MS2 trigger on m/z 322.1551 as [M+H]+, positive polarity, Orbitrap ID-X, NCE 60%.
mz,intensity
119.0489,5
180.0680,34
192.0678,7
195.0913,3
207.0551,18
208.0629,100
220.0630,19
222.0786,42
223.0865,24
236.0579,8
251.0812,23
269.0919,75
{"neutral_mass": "321.1477", "precursor_ion": "C19H20N3O2+", "formula": "C19H19N3O2", "rdbe": "12", "groups": "amide; methoxy; benzene ring; pyridine; pyrrolidine; imidazole", "name": "1-[3-(4-METHOXYPHENYL)IMIDAZO[1,2-A]PYRIDINE-2-CARBONYL]PYRROLIDINE", "smiles": "COc1ccc(-c2c(C(=O)N3CCCC3)nc3ccccn23)cc1"}
